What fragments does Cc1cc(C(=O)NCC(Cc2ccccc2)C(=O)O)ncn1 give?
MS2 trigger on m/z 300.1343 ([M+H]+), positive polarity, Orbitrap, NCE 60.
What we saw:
mz = [52.0180,66.0335,91.0539,93.0444,94.0522,115.0539,117.0695,139.0498,145.0645,150.0659]
abundance = [2,7,25,37,3,70,100,7,6,4]
